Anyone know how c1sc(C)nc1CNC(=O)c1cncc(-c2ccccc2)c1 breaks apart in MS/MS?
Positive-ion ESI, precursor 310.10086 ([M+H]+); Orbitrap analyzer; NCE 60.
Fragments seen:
[
70.99498: 100
154.06508: 64 C11H8N+
172.07580: 55
112.02156: 44 C5H6NS+
145.06479: 36
155.06030: 21
44.97944: 14
127.05424: 10
146.06001: 10
130.03215: 6
199.08660: 4 C12H11N2O+
182.06017: 4 C12H8NO+
128.04950: 4
156.08075: 3 C11H10N+
153.05724: 3 C11H7N+
]
